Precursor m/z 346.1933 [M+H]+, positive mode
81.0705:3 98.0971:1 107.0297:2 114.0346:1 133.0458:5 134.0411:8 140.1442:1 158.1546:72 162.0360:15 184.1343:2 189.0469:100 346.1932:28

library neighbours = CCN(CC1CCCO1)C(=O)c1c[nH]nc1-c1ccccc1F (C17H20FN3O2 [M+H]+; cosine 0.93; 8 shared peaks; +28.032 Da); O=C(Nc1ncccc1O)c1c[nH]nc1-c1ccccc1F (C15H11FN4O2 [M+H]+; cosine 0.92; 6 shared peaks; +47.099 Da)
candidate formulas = C16H25F2N3O3 (-1.1 ppm), C19H24FN3O2 (+2.2 ppm), C18H29ClFNO2 (-3.1 ppm), C16H28ClF4N (+4.0 ppm), C13H26F3N3O4 (-4.4 ppm); 40 CHNOPSFCl formulas within 10 ppm
formula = C19H24FN3O2
fragments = 189.0469 C10H6FN2O+, 158.1546 C9H20NO+
smiles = CCCN(CC1CCCCO1)C(=O)c1c[nH]nc1-c1ccccc1F
instrument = Bruker timsTOF Pro 2
collision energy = 20/40/60 eV combined
ccs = 179.2
